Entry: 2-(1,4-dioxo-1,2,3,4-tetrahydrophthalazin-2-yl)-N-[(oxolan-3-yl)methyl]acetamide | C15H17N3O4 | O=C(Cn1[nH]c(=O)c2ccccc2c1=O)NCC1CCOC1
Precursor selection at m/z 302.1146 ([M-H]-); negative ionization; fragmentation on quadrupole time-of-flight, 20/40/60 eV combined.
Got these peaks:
119.0508 3
146.0250 24
155.0831 14
160.0281 100
302.1149 41
